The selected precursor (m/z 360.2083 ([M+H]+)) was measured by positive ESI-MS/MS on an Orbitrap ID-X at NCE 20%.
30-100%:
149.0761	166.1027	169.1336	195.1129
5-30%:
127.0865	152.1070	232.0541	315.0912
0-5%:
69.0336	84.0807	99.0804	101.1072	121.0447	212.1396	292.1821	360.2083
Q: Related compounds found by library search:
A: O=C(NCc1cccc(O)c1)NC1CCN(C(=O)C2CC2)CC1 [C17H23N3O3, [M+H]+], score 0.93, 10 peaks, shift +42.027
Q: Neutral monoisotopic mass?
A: 359.2009
Q: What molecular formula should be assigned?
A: C20H26FN3O2
Q: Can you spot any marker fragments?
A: 84.0807 = tetrahydropyridinium (piperidine type)
Q: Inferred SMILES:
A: O=C(NCC1(c2ccc(F)cc2)CC1)NC1CCN(C(=O)C2CC2)CC1
